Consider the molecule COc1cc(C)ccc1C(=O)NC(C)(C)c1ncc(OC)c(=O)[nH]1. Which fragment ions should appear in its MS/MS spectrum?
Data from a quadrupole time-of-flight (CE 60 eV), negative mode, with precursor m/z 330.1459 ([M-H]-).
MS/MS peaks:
mz <- c(151.052, 151.039, 150.044, 136.016, 135.020, 123.044, 122.049, 111.020)
intensity <- c(0.09, 0.22, 0.09, 0.26, 0.09, 0.14, 1.00, 0.13)
label <- c("C7H7N2O2-", NA, "C7H6N2O2-", NA, NA, NA, "C6H6N2O-", "C4H3N2O2-")
